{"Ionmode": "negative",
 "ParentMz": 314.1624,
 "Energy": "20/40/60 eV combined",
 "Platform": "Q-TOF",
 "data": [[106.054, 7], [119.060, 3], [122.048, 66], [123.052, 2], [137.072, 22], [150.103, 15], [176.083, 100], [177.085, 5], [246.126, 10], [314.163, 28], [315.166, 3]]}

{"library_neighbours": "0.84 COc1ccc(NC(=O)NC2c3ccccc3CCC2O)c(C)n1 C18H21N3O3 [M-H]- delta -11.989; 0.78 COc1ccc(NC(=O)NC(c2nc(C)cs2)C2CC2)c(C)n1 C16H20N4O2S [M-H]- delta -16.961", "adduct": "[M-H]-", "neutral_mass": "315.1695", "formula": "C16H21N5O2", "precursor_ion": "C16H20N5O2-", "smiles": "[nH]1cc(C2CCCCN2C(=O)Nc2cc(C)cnc2OC)cn1"}
